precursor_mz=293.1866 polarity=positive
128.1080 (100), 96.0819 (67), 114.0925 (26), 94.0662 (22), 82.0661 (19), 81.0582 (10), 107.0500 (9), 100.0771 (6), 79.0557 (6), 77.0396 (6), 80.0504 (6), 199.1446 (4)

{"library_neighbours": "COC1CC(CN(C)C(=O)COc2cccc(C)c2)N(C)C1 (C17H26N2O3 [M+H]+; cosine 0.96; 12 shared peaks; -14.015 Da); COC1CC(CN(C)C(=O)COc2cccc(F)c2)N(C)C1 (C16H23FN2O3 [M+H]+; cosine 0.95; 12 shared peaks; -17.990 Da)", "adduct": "[M+H]+", "formula": "C16H24N2O3", "precursor_ion": "C16H25N2O3+", "fragments": "128.1080 C7H14NO+; 114.0925 C6H12NO+; 107.0500 C7H7O+; 100.0771 C5H10NO+; 96.0819 C6H10N+; 94.0662 C6H8N+; 82.0661 C5H8N+; 81.0582 C5H7N+", "rdbe": "6", "groups": "amide; methoxy; tertiary amine; benzene ring; pyrrolidine", "smiles": "COC1CC(CN(C)C(=O)COc2ccccc2)N(C)C1", "instrument": "Bruker timsTOF Pro 2", "collision_energy": "40 eV", "ccs": "167.3"}
